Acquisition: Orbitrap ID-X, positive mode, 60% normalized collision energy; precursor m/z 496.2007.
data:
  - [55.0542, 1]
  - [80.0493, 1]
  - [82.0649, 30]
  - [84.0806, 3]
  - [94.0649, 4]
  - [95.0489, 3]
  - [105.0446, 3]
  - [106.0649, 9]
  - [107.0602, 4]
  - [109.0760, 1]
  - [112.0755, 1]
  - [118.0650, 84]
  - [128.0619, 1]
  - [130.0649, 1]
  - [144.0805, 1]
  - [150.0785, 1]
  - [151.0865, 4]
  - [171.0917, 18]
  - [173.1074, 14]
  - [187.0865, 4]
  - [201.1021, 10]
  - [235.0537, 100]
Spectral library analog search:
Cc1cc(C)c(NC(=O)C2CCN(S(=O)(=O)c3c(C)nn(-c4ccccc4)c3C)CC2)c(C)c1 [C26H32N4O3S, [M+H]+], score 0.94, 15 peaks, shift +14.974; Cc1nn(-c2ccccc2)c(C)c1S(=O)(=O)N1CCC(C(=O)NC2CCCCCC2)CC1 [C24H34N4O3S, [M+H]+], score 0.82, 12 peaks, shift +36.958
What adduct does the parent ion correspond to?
[M+H]+
State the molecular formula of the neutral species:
C25H29N5O4S
What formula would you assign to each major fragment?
235.0537 C11H11N2O2S+; 201.1021 C12H13N2O+; 187.0865 C11H11N2O+; 173.1074 C11H13N2+; 171.0917 C11H11N2+; 118.0650 C8H8N+; 106.0649 C7H8N+; 82.0649 C5H8N+
Inferred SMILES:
CC(=O)Nc1ccc(NC(=O)C2CCN(S(=O)(=O)c3c(C)nn(-c4ccccc4)c3C)CC2)cc1
What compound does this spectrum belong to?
1-[(3,5-DIMETHYL-1-PHENYL-1H-PYRAZOL-4-YL)SULFONYL]-N-(4-ACETAMIDOPHENYL)PIPERIDINE-4-CARBOXAMIDE
